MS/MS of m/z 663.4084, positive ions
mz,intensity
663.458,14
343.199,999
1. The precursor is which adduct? [2M+Na]+
2. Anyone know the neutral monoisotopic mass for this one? 320.2100
3. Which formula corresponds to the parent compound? C18H28N2O3
4. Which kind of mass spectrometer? Bruker timsTOF Pro 2
5. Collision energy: 20/40/60 eV combined
6. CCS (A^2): 259.6
